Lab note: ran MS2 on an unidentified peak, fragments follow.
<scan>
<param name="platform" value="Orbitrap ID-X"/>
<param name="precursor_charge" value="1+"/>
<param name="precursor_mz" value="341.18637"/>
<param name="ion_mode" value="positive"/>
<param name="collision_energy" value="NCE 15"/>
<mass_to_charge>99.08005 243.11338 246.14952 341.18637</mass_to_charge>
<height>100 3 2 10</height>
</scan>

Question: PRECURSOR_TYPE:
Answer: [M+H]+
Question: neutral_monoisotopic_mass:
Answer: 340.1787
Question: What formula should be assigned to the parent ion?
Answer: C20H25N2O3+
Question: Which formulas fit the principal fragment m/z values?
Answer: 243.11338 C14H15N2O2+, 99.08005 C6H11O+
Question: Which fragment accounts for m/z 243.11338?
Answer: C14H15N2O2+
Question: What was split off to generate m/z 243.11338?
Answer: C6H10O
Question: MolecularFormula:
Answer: C20H24N2O3
Question: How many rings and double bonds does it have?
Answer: 10
Question: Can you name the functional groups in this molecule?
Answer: amide, benzene ring, pyridine
Question: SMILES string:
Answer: CCN(C(=O)c1ccnc(OCC2CCOCC2)c1)c1ccccc1
